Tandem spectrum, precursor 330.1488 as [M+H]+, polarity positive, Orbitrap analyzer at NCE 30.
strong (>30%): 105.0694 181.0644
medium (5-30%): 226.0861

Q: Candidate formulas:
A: C22H19NO2 (-0.2 ppm), C17H22F3NS (-3.0 ppm), C11H22ClF2N5O2 (-4.5 ppm); 24 CHNOPSFCl formulas within 5 ppm
Q: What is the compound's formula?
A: C22H19NO2
Q: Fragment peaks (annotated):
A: 226.0861 C14H12NO2+; 181.0644 C13H9O+; 105.0694 C8H9+
Q: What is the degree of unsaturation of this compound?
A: 14
Q: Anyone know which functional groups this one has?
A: amide; benzene ring
Q: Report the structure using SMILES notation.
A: CC(NC(=O)C1c2ccccc2Oc2ccccc21)c1ccccc1
